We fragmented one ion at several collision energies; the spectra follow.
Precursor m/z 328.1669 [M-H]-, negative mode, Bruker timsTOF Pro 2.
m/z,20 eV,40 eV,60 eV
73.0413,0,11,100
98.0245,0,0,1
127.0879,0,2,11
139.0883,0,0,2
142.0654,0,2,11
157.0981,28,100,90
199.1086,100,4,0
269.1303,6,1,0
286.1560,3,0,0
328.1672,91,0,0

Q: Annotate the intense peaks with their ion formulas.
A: 199.1086 C9H15N2O3-; 157.0981 C7H13N2O2-; 142.0654 C10H8N-; 127.0879 C6H11N2O-
Q: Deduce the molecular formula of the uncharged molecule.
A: C18H23N3O3
Q: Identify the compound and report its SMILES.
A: CC(=O)NC(Cc1c[nH]c2ccccc12)C(=O)NCC1CCOC1
Q: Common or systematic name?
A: 2-acetamido-3-(1H-indol-3-yl)-N-[(oxolan-3-yl)methyl]propanamide
